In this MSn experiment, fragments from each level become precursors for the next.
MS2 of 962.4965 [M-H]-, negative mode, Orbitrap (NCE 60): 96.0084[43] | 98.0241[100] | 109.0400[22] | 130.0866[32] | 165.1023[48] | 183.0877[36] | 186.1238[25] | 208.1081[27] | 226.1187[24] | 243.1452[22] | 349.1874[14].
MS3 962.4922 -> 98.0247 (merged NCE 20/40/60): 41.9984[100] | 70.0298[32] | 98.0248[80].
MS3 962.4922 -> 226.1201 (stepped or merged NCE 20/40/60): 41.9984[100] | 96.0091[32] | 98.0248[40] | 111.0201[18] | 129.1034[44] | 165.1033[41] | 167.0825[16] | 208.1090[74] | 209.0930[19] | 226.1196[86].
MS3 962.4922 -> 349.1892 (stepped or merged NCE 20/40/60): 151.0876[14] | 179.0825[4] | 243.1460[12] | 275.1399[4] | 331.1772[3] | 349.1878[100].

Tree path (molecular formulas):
C43H68N11O14- -(C33H52N8O11)-> C10H16N3O3-
Question: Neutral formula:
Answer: C43H69N11O14
Question: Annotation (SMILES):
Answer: CC(C)CC(NC(=O)C(CC(N)=O)NC(=O)C(CC(C)C)NC(=O)C(CC(N)=O)NC(=O)C(C)NC(=O)CNC(=O)C(CO)NC(=O)C(CC(C)C)NC(=O)C(N)Cc1ccc(O)cc1)C(=O)O
Question: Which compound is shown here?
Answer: Carcinoembryonic Antigen CEA
